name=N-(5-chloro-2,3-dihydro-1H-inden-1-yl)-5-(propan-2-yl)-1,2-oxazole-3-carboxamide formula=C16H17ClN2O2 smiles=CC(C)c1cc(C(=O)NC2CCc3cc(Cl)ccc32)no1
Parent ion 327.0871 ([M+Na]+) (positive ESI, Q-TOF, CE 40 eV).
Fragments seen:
dominant (above 30% of base peak):
151.032 [C9H8Cl+]
intermediate (5-30%):
116.065 [C9H8+]	169.054
minor (below 5%):
116.058	153.126	218.109
Collision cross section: 269.5
